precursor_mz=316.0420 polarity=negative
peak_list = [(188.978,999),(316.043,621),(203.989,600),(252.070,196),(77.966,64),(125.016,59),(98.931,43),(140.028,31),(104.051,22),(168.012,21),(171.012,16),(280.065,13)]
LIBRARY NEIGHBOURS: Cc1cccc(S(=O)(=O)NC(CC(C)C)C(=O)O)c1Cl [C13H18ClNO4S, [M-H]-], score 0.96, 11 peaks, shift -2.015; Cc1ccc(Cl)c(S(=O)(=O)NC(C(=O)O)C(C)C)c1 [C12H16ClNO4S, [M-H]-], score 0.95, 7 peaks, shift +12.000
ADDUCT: [M-H]-
FORMULA: C13H16ClNO4S
PRECURSOR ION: C13H15ClNO4S-
FRAGMENTS: 252.070 C12H14NO3S-; 203.989 C7H7ClNO2S-; 188.978 C7H6ClO2S-
SMILES: C=C(C)CC(NS(=O)(=O)c1ccc(C)cc1Cl)C(=O)O
INSTRUMENT: Bruker timsTOF Pro 2
COLLISION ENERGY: 20/40/60 eV combined
CCS: 169.2
